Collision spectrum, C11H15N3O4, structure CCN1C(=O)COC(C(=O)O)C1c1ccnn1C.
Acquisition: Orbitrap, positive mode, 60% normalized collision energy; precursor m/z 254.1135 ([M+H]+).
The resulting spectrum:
42.0337 (134); 56.0492 (162); 58.0649 (86); 68.0491 (116); 83.0600 (1000); 95.0600 (72); 100.0753 (236); 123.0549 (89)
